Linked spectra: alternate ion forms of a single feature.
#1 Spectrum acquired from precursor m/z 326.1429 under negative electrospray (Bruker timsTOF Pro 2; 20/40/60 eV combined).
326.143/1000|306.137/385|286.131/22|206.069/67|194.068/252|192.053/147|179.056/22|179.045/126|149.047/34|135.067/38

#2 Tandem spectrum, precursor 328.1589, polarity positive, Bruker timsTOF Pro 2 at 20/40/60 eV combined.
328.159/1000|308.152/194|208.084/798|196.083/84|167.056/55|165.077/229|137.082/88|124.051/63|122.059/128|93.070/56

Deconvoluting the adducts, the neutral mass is 327.1502 from 326.1429 as [M-H]-, 327.1516 from 328.1589 as [M+H]+.
1. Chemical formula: C14H19F2N5O2
2. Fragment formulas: from the [M+H]+ precursor, 308.152 C14H19FN5O2+, 208.084 C8H10N5O2+, 196.083 C7H10N5O2+, 137.082 C6H9N4+, 93.070 C7H9+
3. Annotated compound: 8-{[(2,2-difluorocyclohexyl)methyl]amino}-3,7-dimethyl-2,3,6,7-tetrahydro-1H-purine-2,6-dione
4. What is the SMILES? Cn1c(NCC2CCCCC2(F)F)nc2c1c(=O)[nH]c(=O)n2C
